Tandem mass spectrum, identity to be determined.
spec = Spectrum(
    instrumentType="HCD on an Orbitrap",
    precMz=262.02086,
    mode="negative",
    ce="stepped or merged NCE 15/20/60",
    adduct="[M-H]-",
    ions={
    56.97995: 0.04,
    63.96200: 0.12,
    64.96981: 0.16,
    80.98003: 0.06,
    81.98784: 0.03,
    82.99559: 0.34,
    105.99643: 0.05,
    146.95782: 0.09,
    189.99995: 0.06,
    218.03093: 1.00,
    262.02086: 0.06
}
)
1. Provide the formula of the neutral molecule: C9H13NO4S2
2. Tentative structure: CCN(CC)S(=O)(=O)c1csc(C(=O)O)c1
